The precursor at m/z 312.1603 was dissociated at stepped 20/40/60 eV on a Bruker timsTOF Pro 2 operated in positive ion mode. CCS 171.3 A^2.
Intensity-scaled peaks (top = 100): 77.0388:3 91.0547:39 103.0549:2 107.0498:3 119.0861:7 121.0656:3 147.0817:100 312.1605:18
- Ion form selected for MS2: [M+H]+
- Molecular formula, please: C19H21NO3
- Structure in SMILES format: CC1(C(=O)NCCc2cccc(O)c2)CCOc2ccccc21
